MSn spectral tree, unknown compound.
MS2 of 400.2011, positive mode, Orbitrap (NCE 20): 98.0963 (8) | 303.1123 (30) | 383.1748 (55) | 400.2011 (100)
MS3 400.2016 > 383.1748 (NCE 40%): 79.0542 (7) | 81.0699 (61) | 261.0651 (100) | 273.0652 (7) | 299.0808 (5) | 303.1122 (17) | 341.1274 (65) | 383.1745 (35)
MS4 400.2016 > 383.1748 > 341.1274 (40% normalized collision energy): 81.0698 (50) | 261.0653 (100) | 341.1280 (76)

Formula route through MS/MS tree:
C20H27ClN7+ -(H3N)-> C20H24ClN6+ -(C3H6)-> C17H18ClN6+
ADDUCT: [M+H]+
FORMULA: C20H26ClN7
SMILES: CC(C)n1cnc2c(Nc3cccc(Cl)c3)nc(NC3CCCCC3N)nc21
